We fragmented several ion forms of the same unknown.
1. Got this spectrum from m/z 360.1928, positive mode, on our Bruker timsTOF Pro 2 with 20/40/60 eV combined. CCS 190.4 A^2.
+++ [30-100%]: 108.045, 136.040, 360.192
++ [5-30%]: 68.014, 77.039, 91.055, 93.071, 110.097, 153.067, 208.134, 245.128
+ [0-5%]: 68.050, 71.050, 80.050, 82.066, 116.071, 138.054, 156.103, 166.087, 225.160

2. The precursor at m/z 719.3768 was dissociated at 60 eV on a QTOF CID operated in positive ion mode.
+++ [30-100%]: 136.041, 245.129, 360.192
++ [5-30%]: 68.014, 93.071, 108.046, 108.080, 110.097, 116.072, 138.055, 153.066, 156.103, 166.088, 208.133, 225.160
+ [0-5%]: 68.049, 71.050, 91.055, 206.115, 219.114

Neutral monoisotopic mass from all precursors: 359.1855 from 360.1928 as [M+H]+, 359.1848 from 719.3768 as [2M+H]+.
1. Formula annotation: C19H25N3O4
2. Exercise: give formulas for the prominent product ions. from the [2M+H]+ precursor, 360.192 C19H26N3O4+; 245.129 C14H17N2O2+; 208.133 C12H18NO2+; 136.041 C7H6NO2+; 108.046 C6H6NO+
3. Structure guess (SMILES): C(=O)(NC1CC2CCC(C1)N2C(=O)c1conc1C1CC1)C1(OC)CC1
